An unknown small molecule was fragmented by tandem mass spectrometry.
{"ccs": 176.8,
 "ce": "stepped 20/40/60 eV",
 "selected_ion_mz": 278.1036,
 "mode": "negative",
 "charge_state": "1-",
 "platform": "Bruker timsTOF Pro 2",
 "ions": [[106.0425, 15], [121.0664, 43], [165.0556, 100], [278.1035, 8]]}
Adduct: [M-H]-
Fragments: 121.0664 C8H9O-, 106.0425 C7H6O-
Formula: C14H17NO5
Rdbe: 7
Smiles: COc1ccc(C(=O)N2CCOCC2C(=O)O)c(C)c1
